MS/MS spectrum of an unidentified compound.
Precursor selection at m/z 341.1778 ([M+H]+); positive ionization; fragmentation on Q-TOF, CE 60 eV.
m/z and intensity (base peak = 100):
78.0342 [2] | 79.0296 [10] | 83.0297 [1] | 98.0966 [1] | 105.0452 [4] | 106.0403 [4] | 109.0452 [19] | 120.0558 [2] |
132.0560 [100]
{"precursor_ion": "C19H22FN4O+", "fragments": "132.0560 C7H6N3+; 109.0452 C7H6F+", "formula": "C19H21FN4O", "groups": "tertiary amine, benzene ring, piperidine, imidazole, aryl fluoride", "smiles": "Fc1ccccc1COC1CCCN(Cc2cnc3cnccn23)C1", "name": "(3S)-3-[(2-fluorophenyl)methoxy]-1-({imidazo[1,2-a]pyrazin-3-yl}methyl)piperidine"}
